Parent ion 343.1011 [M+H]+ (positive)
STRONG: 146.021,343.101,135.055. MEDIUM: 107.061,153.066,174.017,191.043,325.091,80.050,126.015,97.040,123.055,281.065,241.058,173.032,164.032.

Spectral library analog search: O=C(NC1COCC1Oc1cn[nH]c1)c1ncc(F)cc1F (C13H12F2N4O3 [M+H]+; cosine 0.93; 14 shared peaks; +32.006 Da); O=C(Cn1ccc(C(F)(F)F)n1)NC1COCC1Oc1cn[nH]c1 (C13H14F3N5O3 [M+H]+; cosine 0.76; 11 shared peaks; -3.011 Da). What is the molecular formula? C14H13F3N4O3. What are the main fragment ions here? 146.021 C6H3F3N+, 135.055 C7H7N2O+, 107.061 C6H7N2+. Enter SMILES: C1(Oc2cn[nH]c2)COCC1NC(=O)c1ccc(C(F)(F)F)cn1. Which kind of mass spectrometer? Bruker timsTOF Pro 2. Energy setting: stepped 20/40/60 eV. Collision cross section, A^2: 174.7.
